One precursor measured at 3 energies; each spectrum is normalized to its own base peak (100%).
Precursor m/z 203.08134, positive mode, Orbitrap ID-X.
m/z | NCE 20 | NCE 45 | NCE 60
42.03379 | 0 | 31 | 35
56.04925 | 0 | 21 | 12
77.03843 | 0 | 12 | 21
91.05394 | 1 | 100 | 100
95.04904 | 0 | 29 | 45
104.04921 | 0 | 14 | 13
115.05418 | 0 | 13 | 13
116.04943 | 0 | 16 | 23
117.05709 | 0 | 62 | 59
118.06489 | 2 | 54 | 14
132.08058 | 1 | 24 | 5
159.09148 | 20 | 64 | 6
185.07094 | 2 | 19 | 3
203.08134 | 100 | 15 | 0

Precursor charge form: [M+H]+. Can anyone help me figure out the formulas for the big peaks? 185.07094 C11H9N2O+, 159.09148 C10H11N2+, 77.03843 C6H5+. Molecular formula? C11H10N2O2. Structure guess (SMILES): Cn1nc(-c2ccccc2)cc1C(=O)O.
